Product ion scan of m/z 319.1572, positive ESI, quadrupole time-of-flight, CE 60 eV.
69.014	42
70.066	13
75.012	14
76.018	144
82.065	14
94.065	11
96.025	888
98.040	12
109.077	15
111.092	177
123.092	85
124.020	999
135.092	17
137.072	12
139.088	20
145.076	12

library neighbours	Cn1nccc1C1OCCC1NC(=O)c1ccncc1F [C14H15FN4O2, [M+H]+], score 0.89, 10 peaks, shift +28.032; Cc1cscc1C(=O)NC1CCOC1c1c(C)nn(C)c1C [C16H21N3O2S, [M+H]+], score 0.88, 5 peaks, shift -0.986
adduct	[M+H]+
formula	C16H19FN4O2
groups	amide, pyridine, pyrazole, aryl fluoride
smiles	Cc1nn(C)c(C)c1C1OCCC1NC(=O)c1ccncc1F
